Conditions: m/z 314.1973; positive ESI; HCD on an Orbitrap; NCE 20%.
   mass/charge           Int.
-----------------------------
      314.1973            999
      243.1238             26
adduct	[M+H]+
neutral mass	313.1903
formula	C17H23N5O
groups	amide, pyridine, piperidine, pyrrolidine, pyrazole
name	1-{1-methyl-1H-pyrazolo[3,4-b]pyridin-4-yl}-4-(pyrrolidine-1-carbonyl)piperidine
smiles	Cn1ncc2c(N3CCC(C(=O)N4CCCC4)CC3)ccnc21
